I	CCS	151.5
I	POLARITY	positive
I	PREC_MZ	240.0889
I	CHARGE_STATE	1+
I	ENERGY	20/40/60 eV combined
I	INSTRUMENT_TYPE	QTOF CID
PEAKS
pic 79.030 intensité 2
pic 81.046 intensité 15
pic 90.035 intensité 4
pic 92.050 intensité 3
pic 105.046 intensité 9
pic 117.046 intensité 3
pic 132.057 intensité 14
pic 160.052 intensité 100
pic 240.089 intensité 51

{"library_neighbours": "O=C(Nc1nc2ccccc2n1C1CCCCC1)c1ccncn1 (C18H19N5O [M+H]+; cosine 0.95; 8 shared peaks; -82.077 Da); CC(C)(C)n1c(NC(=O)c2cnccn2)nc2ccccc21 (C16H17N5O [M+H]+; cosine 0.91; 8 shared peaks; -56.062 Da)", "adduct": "[M+H]+", "formula": "C12H9N5O", "precursor_ion": "C12H10N5O+", "fragments": "160.052 C8H6N3O+; 132.057 C7H6N3+; 81.046 C4H5N2+", "rdbe": "11", "smiles": "O=C(Nc1nc2ccccc2[nH]1)c1ccncn1", "name": "N-(1H-1,3-benzodiazol-2-yl)pyrimidine-4-carboxamide"}
